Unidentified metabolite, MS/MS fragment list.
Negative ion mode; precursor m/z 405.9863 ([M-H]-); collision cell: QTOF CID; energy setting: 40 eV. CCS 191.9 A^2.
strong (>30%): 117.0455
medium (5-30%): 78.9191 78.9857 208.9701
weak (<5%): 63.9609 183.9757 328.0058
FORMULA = C16H14BrN3O3S
SMILES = Cc1cc(NC(=O)c2nc(S(C)(=O)=O)n3ccccc23)ccc1Br
